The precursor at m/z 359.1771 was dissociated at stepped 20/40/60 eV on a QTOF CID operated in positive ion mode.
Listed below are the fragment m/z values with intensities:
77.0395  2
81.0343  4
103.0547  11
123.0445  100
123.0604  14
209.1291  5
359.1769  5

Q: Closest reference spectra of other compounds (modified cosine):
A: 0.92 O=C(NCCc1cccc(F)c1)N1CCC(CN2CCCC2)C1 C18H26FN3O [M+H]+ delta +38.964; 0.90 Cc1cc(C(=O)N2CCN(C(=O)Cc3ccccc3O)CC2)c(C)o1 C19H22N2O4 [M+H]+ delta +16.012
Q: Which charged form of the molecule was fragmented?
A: [M+H]+
Q: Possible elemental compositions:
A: C14H29Cl2FN4O (-1.2 ppm), C20H23FN2O3 (+1.5 ppm), C10H27ClN8O2S (+8.9 ppm); 67 CHNOPSFCl formulas within 10 ppm
Q: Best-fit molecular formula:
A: C20H23FN2O3
Q: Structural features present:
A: amide; benzene ring; piperazine; furan; aryl fluoride
Q: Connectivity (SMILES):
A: Cc1cc(C(=O)N2CCN(C(=O)C(C)c3ccccc3F)CC2)c(C)o1
